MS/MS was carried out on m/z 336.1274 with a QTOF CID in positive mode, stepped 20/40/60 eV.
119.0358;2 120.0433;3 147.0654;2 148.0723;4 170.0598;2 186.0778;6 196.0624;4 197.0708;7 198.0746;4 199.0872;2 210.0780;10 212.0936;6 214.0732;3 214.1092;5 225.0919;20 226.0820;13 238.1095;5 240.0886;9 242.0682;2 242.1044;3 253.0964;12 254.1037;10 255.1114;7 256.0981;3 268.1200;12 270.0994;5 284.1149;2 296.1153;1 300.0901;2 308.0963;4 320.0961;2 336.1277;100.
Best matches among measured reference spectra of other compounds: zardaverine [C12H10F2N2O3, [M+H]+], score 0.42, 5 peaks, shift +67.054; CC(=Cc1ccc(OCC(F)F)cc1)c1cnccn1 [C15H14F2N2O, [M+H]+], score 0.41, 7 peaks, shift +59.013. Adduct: [M+H]+. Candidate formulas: C15H15F2N5O2 (+2.2 ppm), C20H18ClN3 (+3.6 ppm), C12H25ClF2NO3P (-8.2 ppm), C13H23FN3O2PS (-9.4 ppm); 60 CHNOPSFCl formulas within 10 ppm. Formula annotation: C15H15F2N5O2. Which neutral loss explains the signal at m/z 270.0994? C2H4F2. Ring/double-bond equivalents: 10. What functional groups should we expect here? methoxy; aniline nitrogen; benzene ring; imidazole; pyrimidine. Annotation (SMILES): FC(F)Oc1ccc(Nc2ncnc3c2ncn3CC)cc1OC.
